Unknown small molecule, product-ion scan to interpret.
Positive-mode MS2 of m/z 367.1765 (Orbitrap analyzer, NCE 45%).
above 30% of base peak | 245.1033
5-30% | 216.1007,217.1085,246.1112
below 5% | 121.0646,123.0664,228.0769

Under [M+H]+, neutral M equals 367.1765 - 1.0073 = 366.1692 Da.
Note: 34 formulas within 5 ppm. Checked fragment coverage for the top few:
C20H22N4O3 +0.1 ppm, 100%
C10H20F2N10O3 +1.2 ppm, 100%
C13H22N10OS -1.8 ppm, 100%
Parsimony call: C20H22N4O3 (+0.1 ppm, RDBE 12) beats C10H20F2N10O3, which covers the fragments equally but needs more heteroatom kinds.
What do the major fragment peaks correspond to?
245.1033 C12H13N4O2+, loss of C8H10O
217.1085 C11H13N4O+, loss of C9H10O2
123.0664 C5H7N4+, loss of C15H16O3
Bond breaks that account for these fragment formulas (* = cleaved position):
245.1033 *Oc1ccc(Cc2cnc(N)nc2N)cc1OC
123.0664 *Cc1cnc(N)nc1N
Assigned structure COc1ccc(COc2ccc(Cc3cnc(N)nc3N)cc2OC)cc1; molecular formula C20H22N4O3.
Closely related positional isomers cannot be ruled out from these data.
